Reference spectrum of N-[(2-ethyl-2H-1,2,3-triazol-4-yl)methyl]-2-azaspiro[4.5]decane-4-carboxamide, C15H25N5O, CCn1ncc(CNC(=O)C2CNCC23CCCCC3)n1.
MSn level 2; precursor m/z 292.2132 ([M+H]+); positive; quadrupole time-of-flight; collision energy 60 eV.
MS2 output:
productMz = [79.055, 82.041, 91.055, 93.071, 95.087, 109.102, 110.072, 138.129];
I = [15.4, 15.8, 32.1, 24.4, 100.0, 21.2, 20.5, 23.5];
ann = ["C6H7+", "C3H4N3+", "C7H7+", "C7H9+", "C7H11+", "C8H13+", "C5H8N3+", "C9H16N+"]
CCS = 175.5
